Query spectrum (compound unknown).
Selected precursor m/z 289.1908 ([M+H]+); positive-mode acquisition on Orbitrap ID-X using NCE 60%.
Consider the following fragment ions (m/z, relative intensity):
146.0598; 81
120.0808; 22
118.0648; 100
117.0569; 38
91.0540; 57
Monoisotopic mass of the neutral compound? 288.1838
Precursor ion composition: C17H25N2O2+
State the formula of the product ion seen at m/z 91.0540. C7H7+
Suggest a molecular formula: C17H24N2O2
Does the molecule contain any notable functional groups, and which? amide, alcohol, pyridine, pyrrolidine
SMILES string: CCCC1(CO)CCN(C(=O)c2cccnc2C2CC2)C1
